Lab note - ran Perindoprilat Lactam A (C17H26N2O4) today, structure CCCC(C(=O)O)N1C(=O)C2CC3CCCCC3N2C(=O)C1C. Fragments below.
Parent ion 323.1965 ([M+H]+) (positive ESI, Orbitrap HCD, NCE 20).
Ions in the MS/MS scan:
m/z (Th)	Relative intensity
124.1119	3
223.1190	2
249.1959	51
277.1910	100
305.1859	10
323.1961	74
